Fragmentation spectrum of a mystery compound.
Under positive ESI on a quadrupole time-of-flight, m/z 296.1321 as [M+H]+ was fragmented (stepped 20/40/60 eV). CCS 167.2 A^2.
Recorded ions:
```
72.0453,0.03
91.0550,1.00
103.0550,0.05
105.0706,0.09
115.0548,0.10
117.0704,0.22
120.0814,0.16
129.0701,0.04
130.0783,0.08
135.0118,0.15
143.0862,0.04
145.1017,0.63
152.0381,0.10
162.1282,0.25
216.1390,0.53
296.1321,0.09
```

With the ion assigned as [M+H]+, the free molecule has mass 296.1321 - 1.0073 = 295.1248.
formula_candidates=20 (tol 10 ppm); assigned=C15H21NO3S; error=+2.1 ppm; rdbe=6
Candidate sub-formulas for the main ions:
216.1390 C14H18NO+, loss of CH4O2S
162.1282 C11H16N+, loss of C4H6O3S
145.1017 C11H13+, loss of C4H9NO3S
117.0704 C9H9+, loss of C6H13NO3S
91.0550 C7H7+, loss of C8H15NO3S; benzyl/tropylium
Each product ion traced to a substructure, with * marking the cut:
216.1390 *CCC(=O)NC(Cc1ccccc1)C1CC1
162.1282 *NC(Cc1ccccc1)C1CC1
145.1017 *C(Cc1ccccc1)C1CC1
91.0550 *Cc1ccccc1
Top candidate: N-(1-cyclopropyl-2-phenylethyl)-3-methanesulfonylpropanamide, C15H21NO3S, SMILES c1ccccc1CC(NC(=O)CCS(C)(=O)=O)C1CC1
